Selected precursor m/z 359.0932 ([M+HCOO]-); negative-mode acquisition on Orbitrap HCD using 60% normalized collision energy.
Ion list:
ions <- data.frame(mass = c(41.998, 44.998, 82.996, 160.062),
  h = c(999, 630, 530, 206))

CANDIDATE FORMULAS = C14H14N6OS (+0.1 ppm), C9H17F2N4O4P (-1.8 ppm), C19H16F2S (+2.9 ppm); 30 CHNOPSFCl formulas within 5 ppm
FORMULA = C14H14N6OS
FRAGMENTS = 160.062 C7H6N5-; 82.996 C4H3S-; 41.998 CNO-
DIAGNOSTIC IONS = 41.998 = cyanate
RDBE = 11
SMILES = O=C(NCCNc1ccc(-n2cccn2)nn1)c1cccs1
